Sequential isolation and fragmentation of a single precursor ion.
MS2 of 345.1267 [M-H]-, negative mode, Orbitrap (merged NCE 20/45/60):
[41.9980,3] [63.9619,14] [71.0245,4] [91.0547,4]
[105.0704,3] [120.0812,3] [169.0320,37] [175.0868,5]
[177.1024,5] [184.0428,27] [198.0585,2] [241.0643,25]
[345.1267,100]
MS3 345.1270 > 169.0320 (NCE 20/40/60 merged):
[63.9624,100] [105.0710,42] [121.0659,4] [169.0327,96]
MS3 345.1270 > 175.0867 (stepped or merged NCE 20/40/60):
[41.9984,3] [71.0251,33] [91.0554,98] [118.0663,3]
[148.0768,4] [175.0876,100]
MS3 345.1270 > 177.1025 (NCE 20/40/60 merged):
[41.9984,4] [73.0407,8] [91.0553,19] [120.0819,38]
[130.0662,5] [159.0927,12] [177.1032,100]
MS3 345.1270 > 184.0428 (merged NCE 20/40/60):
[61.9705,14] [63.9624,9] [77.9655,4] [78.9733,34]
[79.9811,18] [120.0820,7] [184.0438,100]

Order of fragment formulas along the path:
C18H21N2O3S- -(C10H12N2O)-> C8H9O2S-
C18H21N2O3S- -(C8H10O2S)-> C10H11N2O-
C18H21N2O3S- -(C8H8O2S)-> C10H13N2O-
C18H21N2O3S- -(C10H11NO)-> C8H10NO2S-
- Give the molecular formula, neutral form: C18H22N2O3S
- Please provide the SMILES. Cc1ccc(C)c(S(=O)(=O)NCC(=O)NCCc2ccccc2)c1
